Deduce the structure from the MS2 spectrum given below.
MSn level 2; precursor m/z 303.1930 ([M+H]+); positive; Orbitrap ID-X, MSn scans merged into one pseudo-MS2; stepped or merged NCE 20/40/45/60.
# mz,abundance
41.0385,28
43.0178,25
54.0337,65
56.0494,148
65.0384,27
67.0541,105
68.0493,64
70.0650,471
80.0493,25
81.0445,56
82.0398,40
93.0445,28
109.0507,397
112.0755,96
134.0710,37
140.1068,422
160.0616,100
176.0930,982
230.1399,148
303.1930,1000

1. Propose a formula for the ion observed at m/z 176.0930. C8H10N5+
2. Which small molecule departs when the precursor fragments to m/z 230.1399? C3H7NO
3. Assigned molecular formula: C15H22N6O
4. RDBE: 8
5. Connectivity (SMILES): CC(=O)N(C)C1CCN(c2c(C)c(C)nc3ncnn23)CC1
